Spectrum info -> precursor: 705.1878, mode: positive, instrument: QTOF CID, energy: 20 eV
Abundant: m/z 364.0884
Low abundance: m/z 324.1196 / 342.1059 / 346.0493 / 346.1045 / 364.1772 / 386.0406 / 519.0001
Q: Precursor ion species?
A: [2M+Na]+
Q: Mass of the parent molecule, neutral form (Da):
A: 341.0987
Q: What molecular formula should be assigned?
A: C15H14F3N3O3
